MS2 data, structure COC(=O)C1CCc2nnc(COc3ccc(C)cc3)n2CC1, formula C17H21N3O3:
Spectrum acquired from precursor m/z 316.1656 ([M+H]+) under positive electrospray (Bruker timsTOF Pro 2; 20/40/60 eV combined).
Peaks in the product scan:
**> 30 %** 316.1663 [C17H22N3O3+] 209.1168 123.0793 [C8H11O+] 122.0718 [C6H8N3+]
**5–30 %** 208.1091 [C10H14N3O2+] 150.1031 [C8H12N3+] 148.0874 [C8H10N3+] 82.0526
CCS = 178.1
